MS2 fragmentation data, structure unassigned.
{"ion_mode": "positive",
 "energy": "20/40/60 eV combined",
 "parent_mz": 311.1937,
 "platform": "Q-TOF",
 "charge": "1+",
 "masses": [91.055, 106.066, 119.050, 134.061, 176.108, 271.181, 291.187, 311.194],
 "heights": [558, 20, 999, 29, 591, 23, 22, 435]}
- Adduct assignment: [M+H]+
- What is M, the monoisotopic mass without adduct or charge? 310.1857
- Precursor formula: C17H25F2N2O+
- m/z 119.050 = C8H7O+
- Give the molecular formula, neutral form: C17H24F2N2O
- Unsaturation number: 6
- Assigned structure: CCCNC(=O)c1cccc(CNC2CC(CF)(CF)C2)c1
